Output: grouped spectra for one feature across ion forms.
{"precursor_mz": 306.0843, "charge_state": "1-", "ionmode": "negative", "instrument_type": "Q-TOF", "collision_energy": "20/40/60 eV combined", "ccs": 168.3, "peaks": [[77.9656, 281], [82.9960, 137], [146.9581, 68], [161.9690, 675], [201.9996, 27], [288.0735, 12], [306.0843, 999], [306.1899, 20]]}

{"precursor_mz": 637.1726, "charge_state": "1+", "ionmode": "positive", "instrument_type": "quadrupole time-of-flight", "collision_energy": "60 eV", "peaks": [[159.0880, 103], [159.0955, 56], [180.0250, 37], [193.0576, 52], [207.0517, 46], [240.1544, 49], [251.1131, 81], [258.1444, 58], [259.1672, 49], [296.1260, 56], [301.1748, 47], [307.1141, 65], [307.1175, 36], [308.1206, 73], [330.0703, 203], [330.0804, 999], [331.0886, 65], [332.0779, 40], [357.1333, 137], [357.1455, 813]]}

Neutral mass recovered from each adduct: 307.0916 from 306.0843 as [M-H]-; 307.0917 from 637.1726 as [2M+Na]+.
FORMULA: C12H21NO4S2
FRAGMENTS: from the [2M+Na]+ precursor, 330.0804 C12H21NNaO4S2+
SMILES: CC(C)(C)C(O)CC(CO)NS(=O)(=O)c1cccs1
